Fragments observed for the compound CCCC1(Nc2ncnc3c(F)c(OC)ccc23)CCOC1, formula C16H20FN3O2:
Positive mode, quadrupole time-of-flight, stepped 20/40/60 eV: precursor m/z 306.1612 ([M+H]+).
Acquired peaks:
| Mass | rel. int. |
| ---: | ---: |
| 124.0435 | 4.4 |
| 134.0279 | 2.1 |
| 151.0546 | 26.4 |
| 162.0228 | 2.4 |
| 177.0464 | 7.2 |
| 179.0495 | 21.2 |
| 194.0731 | 100.0 |
| 306.1619 | 30.0 |
